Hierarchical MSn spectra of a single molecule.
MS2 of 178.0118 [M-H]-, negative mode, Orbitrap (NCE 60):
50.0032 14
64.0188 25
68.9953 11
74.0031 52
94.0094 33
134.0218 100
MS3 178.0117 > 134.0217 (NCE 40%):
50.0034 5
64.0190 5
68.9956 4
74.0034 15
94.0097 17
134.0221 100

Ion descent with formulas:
C6H3F3NO2- -(CO2)-> C5H3F3N-
{"formula": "C6H4F3NO2", "smiles": "O=C(O)c1c[nH]c(C(F)(F)F)c1", "name": "5-(trifluoromethyl)-1H-pyrrole-3-carboxylic acid"}
